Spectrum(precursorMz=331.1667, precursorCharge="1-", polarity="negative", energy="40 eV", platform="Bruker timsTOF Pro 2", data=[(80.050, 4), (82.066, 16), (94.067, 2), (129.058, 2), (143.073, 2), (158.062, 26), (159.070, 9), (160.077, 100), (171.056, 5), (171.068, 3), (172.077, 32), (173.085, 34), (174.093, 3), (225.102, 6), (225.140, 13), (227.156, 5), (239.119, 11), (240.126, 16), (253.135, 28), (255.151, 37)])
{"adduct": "[M-H]-", "formula": "C18H24N2O4", "groups": "carboxylic acid, lactam, methoxy, tertiary amine, benzene ring, pyrrolidine", "name": "2-(methoxymethyl)-1-[(1-methyl-2-oxo-1,2,3,4-tetrahydroquinolin-6-yl)methyl]pyrrolidine-2-carboxylic acid", "smiles": "COCC1(C(=O)O)CCCN1Cc1ccc2c(c1)CCC(=O)N2C"}
